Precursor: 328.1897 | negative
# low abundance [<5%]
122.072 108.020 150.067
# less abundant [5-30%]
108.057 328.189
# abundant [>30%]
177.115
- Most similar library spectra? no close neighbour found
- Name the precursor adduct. [M-H]-
- Which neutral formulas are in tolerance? C16H23N7O (+1.7 ppm), C20H27NO3 (-6.4 ppm), C11H29FN5O3P (-6.8 ppm), C10H28ClN7O3 (+8.4 ppm); 24 CHNOPSFCl formulas within 10 ppm
- Which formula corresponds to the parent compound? C16H23N7O
- Which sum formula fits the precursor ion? C16H22N7O-
- Structure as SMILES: Cc1nccc(N2CCN(C(=O)Nc3cnn(C(C)C)c3)CC2)n1
- Instrument: Bruker timsTOF Pro 2
- Energy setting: 20/40/60 eV combined
- Collision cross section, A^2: 202.8
